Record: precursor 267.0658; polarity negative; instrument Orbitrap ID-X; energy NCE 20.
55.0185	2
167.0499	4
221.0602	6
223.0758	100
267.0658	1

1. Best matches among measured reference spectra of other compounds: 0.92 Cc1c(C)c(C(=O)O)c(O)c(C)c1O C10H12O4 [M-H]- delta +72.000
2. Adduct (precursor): [M-H]-
3. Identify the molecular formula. C16H12O4
4. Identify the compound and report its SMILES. O=C(O)CCC(=O)c1ccc2oc3ccccc3c2c1
5. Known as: Furobufen
